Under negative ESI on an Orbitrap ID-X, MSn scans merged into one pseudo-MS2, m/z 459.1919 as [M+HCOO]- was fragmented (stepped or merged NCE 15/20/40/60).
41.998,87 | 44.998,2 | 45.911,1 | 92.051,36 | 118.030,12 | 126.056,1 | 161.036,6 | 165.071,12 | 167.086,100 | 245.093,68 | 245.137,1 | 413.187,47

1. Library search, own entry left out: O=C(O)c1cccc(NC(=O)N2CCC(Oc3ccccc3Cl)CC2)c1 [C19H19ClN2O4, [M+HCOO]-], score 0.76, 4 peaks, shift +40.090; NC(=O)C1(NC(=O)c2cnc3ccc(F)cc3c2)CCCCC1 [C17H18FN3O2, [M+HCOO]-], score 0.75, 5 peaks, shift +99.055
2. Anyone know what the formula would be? C26H26N2O3
3. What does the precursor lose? CH2O2 (formic acid from the adduct) to 413.187
4. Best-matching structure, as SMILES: O=C(NCC1CCCO1)c1cccc(NC(=O)C(c2ccccc2)c2ccccc2)c1
